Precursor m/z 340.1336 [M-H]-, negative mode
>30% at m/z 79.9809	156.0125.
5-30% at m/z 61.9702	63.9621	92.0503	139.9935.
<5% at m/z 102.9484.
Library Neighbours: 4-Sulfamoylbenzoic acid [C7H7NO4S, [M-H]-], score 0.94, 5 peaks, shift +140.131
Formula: C15H23N3O4S
Fragments: 156.0125 C6H6NO2S-; 79.9809 H2NO2S-; 61.9702 NOS-
Class: Benzenesulfonamides
Name: Levosulpiride
Smiles: S(N)(=O)(=O)c1ccc(OC)c(C(=O)NCC2CCCN2CC)c1
Instrument: Orbitrap ID-X
Collision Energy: NCE 60%
